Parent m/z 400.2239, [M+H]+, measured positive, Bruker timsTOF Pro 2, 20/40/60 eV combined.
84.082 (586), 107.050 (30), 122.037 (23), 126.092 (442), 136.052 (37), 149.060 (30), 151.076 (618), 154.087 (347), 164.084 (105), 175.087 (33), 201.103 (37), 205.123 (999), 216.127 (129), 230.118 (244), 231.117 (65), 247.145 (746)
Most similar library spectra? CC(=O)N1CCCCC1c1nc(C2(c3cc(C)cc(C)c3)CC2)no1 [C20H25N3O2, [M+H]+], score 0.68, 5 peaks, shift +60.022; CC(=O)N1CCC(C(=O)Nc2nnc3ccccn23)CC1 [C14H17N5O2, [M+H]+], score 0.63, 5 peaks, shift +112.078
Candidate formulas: C14H31ClFN7O3 (+1.3 ppm), C22H29N3O4 (+2.0 ppm), C13H34N7O3PS (-3.8 ppm), C19H30F5NO2 (-7.6 ppm), C10H26F5N9O2 (+9.2 ppm); 65 CHNOPSFCl formulas within 10 ppm
Elemental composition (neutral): C22H29N3O4
Contained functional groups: amide, methoxy, benzene ring, piperidine
Substance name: 1-(2-{3-[1-(3,4-dimethoxyphenyl)cyclopentyl]-1,2,4-oxadiazol-5-yl}piperidin-1-yl)ethan-1-one
Q: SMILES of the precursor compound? COc1ccc(C2(c3noc(C4CCCCN4C(C)=O)n3)CCCC2)cc1OC
